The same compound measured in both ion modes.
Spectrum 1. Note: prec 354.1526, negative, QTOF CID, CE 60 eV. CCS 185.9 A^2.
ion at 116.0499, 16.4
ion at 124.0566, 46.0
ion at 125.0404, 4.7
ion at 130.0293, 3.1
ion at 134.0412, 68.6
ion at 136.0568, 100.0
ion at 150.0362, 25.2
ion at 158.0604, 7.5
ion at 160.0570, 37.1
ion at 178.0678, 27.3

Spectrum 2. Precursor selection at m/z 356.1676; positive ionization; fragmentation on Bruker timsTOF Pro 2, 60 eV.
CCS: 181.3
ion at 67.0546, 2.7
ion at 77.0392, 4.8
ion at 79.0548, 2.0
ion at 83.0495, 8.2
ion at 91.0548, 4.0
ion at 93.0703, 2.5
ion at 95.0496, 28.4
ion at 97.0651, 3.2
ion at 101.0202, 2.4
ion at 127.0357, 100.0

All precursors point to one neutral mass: 355.1599 from 354.1526 as [M-H]-, 355.1603 from 356.1676 as [M+H]+.
Question: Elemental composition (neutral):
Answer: C18H23F2NO4
Question: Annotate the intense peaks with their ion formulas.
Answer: from the [M+H]+ precursor, 127.0357 C7H5F2+; 97.0651 C6H9O+; 95.0496 C6H7O+; 91.0548 C7H7+; 83.0495 C5H7O+
Question: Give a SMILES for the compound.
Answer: O=C(CCCc1c(F)cccc1F)NCC(C(=O)O)C1CCOCC1
Question: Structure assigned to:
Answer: 3-[4-(2,6-difluorophenyl)butanamido]-2-(oxan-4-yl)propanoic acid
